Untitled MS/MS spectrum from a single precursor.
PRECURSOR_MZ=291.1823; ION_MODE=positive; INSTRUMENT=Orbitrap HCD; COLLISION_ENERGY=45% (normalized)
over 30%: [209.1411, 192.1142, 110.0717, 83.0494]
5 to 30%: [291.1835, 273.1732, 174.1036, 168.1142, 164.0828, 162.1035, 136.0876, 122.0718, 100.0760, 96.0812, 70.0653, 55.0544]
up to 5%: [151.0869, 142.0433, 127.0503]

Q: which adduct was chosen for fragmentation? [M+H]+. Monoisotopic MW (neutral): 290.1743. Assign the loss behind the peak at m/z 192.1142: C5H9NO. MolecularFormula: C15H22N4O2. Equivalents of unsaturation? 7. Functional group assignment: amide, aniline nitrogen, pyrimidine. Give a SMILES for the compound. Cc1nccc(NC2COCCC2NC(=O)C2CC2C)n1.
